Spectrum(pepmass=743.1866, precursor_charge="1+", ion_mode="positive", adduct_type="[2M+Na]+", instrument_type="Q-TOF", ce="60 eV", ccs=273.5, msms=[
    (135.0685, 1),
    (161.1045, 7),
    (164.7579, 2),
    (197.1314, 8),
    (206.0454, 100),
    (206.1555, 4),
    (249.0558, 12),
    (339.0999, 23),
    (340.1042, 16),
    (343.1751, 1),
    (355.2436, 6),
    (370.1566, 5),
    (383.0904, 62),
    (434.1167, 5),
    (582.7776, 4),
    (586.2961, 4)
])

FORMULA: C17H17ClN4O3
FRAGMENTS: 206.0454 C8H10ClN3Na+
SMILES: O=C(NC(C(=O)O)c1ccccc1)c1nc(N2CCCC2)ncc1Cl
